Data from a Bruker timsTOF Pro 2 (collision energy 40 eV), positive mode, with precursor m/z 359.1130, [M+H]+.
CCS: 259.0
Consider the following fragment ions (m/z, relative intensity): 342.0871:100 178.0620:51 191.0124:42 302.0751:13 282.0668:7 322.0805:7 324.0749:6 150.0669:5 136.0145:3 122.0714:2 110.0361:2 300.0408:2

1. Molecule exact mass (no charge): 358.1053
2. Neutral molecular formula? C15H14F4N4O2
3. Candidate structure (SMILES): CC(C)c1n[nH]c(C(N)=O)c1NC(=O)c1cccc(C(F)(F)F)c1F
4. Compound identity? 4-[2-fluoro-3-(trifluoromethyl)benzamido]-3-(propan-2-yl)-1H-pyrazole-5-carboxamide
